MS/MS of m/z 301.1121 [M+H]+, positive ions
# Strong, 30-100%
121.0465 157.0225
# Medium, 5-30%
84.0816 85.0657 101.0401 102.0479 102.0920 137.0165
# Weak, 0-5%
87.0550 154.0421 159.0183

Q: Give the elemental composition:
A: C14H18ClFN2O2
Q: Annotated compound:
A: 1-[(1R)-1-(2-chloro-4-fluorophenyl)ethyl]-3-[1-(hydroxymethyl)cyclobutyl]urea
Q: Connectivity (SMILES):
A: CC(NC(=O)NC1(CO)CCC1)c1ccc(F)cc1Cl
Q: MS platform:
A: Bruker timsTOF Pro 2
Q: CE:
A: 40 eV
Q: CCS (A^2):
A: 163.5
